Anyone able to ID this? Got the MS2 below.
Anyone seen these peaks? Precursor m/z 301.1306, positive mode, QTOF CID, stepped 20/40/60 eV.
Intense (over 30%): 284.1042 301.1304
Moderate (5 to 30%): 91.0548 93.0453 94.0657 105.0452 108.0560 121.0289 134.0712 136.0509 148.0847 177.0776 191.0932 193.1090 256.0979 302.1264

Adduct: [M+H]+
Formula: C15H16N4O3
Smiles: C1(CN(C)c2ccc(C(N)=O)nn2)COc2ccccc2O1
Name: 6-{[(2,3-dihydro-1,4-benzodioxin-2-yl)methyl](methyl)amino}pyridazine-3-carboxamide
